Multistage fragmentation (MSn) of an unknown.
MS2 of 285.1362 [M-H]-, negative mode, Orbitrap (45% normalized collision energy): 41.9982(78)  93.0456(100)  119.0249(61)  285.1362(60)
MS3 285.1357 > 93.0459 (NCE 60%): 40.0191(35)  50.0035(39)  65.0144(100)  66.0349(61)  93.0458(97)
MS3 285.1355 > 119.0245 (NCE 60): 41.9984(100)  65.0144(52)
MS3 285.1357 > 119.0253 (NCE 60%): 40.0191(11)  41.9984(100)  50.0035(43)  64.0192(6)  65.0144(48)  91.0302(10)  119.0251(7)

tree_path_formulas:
C15H17N4O2- -(C10H12N2O2)-> C5H5N2-
C15H17N4O2- -(C9H14N2O)-> C6H3N2O-
C15H17N4O2- -(C9H14N2O)-> C6H3N2O-
{"formula": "C15H18N4O2", "smiles": "Cn1cc(C(=O)Nc2ccncc2)c(C2CCOCC2)n1"}
